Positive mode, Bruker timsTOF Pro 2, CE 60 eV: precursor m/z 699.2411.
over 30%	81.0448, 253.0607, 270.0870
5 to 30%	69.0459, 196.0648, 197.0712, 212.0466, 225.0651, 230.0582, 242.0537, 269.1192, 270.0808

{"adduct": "[2M+H]+", "formula": "C18H15N5O3", "smiles": "c1ccoc1-c1cc(C(=O)NCc2ncc[nH]2)c2c(C3CC3)noc2n1"}
